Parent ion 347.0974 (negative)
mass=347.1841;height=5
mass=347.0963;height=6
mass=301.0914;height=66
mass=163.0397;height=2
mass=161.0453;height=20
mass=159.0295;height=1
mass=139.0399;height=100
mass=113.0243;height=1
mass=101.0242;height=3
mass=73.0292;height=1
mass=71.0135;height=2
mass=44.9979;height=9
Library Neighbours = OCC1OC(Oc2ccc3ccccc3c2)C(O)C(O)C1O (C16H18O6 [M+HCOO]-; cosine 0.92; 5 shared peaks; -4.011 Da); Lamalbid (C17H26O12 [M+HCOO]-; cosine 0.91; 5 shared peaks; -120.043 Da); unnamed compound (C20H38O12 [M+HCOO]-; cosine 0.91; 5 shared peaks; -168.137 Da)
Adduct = [M+HCOO]-
Formula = C13H18O8
Class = Organic oxygen compounds > Organooxygen compounds > Carbohydrates and carbohydrate conjugates
Smiles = COc1cc(O)cc(OC2OC(CO)C(O)C(O)C2O)c1
Name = 3-methoxy-5-hydroxyphenol-1-O-beta-d-glucopyranoside
Instrument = Orbitrap ID-X
Collision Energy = NCE 15
